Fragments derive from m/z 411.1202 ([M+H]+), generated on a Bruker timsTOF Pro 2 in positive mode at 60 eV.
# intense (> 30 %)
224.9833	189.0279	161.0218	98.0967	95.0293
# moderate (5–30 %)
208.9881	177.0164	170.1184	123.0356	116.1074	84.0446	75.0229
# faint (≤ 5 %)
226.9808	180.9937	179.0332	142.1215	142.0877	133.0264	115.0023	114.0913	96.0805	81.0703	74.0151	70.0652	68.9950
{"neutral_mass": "410.1123", "precursor_ion": "C16H22F3N2O5S+", "fragments": "224.9833 C7H4F3O3S+; 116.1074 C6H14NO+; 98.0967 C6H12N+", "formula": "C16H21F3N2O5S", "rdbe": "6", "groups": "amide; sulfonamide; benzene ring; morpholine; trifluoromethyl", "smiles": "CC1CN(C(=O)CCNS(=O)(=O)c2ccc(OC(F)(F)F)cc2)CC(C)O1", "name": "N-[3-(2,6-dimethylmorpholin-4-yl)-3-oxopropyl]-4-(trifluoromethoxy)benzene-1-sulfonamide"}
